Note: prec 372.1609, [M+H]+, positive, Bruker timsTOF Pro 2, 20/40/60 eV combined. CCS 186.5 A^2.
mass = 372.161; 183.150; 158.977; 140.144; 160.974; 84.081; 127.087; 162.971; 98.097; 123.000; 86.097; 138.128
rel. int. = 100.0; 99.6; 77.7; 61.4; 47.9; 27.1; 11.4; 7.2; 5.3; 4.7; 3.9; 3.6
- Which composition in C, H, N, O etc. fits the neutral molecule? C18H27Cl2N3O
- Please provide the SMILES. CC(C)CN1CCC(NC(=O)N(C)Cc2cccc(Cl)c2Cl)CC1
